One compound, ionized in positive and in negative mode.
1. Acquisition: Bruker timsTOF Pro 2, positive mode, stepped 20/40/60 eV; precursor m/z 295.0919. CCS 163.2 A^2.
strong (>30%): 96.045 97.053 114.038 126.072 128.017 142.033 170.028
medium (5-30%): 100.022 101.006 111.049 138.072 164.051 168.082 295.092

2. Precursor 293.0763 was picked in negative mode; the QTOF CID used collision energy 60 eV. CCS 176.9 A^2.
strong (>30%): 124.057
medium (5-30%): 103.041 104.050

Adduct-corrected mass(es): 294.0846 from 295.0919 as [M+H]+; 294.0836 from 293.0763 as [M-H]-.
Q: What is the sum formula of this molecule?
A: C14H15FN2O2S
Q: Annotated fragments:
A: from the [M-H]- precursor, 124.057 C7H7FN-, 104.050 C7H6N-, 103.041 C7H5N-
Q: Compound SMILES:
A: Cc1cc(CSCC(=O)Nc2ccc(C)c(F)c2)on1
